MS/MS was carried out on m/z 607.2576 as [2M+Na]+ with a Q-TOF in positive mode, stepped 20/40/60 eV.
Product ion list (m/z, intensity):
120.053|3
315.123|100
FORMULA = C14H17FN4O2
SMILES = CC(CNC(=O)Nc1ccn(C)n1)Oc1ccccc1F
